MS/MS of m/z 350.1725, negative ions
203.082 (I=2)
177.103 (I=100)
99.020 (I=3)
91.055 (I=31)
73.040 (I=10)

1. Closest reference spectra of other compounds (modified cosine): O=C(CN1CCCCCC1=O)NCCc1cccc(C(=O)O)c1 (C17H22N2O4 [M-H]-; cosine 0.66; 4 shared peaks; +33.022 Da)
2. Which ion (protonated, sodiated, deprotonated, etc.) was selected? [M+HCOO]-
3. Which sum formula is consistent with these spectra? C16H23N3O3
4. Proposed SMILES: O=C(CNC(=O)NCC1CCCO1)NCCc1ccccc1
5. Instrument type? Bruker timsTOF Pro 2
6. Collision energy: 40 eV
7. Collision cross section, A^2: 186.5
